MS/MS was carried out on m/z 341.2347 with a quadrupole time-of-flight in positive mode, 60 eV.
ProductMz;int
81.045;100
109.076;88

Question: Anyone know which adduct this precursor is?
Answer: [M+H]+
Question: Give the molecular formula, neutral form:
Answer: C20H28N4O
Question: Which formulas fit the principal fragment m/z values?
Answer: 109.076 C6H9N2+, 81.045 C4H5N2+
Question: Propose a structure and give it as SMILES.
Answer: CCn1cc(CN2CCCN(C(=O)CCc3ccccc3)CC2)cn1
